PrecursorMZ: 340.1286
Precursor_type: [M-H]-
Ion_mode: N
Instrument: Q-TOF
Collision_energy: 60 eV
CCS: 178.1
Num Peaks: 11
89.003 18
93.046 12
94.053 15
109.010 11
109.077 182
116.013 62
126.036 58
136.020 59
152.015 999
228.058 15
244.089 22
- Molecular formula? C16H18F3N3O2
- Which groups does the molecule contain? amide, benzene ring, pyrazole, aryl fluoride
- Structure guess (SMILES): Fc1ccc(NC(=O)c2cc(C(C)C)nn2CC)c(OC(F)F)c1
- State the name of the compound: N-[2-(difluoromethoxy)-4-fluorophenyl]-1-ethyl-3-(propan-2-yl)-1H-pyrazole-5-carboxamide
